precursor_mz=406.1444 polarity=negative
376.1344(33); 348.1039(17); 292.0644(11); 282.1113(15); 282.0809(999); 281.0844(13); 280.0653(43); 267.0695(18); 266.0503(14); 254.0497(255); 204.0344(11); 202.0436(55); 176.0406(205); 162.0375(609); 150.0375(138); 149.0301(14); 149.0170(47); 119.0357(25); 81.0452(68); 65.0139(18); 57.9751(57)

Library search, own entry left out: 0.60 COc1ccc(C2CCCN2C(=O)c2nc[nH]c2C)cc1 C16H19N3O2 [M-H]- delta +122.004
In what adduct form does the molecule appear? [M-H]-
Which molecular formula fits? C20H21N7OS
Fragmentation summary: 376.1344 C19H18N7S-, 282.0809 C14H12N5S-, 280.0653 C14H10N5S-, 254.0497 C12H8N5S-, 202.0436 C10H8N3S-, 81.0452 C4H5N2-
What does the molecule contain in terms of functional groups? alcohol; thiophene; pyrazole; pyrimidine
Compound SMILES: Cn1cc(C(CO)Nc2nc(-c3cnccn3)nc3sc4c(c23)CCCC4)cn1
MS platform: Orbitrap ID-X
CE: NCE 60%
